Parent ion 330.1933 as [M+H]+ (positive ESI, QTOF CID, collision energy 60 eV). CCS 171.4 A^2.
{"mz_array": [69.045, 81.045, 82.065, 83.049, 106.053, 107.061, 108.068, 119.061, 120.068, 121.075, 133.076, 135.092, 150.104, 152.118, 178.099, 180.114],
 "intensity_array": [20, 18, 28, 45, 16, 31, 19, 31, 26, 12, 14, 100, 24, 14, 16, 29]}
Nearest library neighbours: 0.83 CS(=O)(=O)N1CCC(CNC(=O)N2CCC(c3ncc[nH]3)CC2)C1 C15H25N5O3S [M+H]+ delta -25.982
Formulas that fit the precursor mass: C9H25ClFN9O (+1.7 ppm), C17H23N5O2 (+2.6 ppm), C16H28ClN3O2 (-3.0 ppm), C16H27NO6 (+6.6 ppm); 26 CHNOPSFCl formulas within 10 ppm
From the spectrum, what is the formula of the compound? C17H23N5O2
Which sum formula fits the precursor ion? C17H24N5O2+
Structural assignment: O=C(C1OCCC1Cn1ccnc1)N1CCC(c2ncc[nH]2)CC1
